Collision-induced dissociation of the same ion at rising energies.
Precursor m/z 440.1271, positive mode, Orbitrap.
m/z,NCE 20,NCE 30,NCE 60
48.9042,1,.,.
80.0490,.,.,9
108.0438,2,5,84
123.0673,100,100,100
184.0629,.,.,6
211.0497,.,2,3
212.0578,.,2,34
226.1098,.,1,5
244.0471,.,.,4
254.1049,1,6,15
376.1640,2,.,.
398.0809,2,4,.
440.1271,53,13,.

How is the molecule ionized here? [M+H]+
Write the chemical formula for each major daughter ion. 123.0673 C7H9NO+, 108.0438 C6H6NO+
Chemical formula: C22H21N3O5S
Can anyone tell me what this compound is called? N-(2-methoxyphenyl)-10-oxo-11-propyl-10,11-dihydropyrido[3,2-b][1,4]benzoxazepine-8-sulfonamide
Give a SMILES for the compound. CCCN1C(=O)c2cc(S(=O)(=O)Nc3ccccc3OC)ccc2Oc2cccnc21
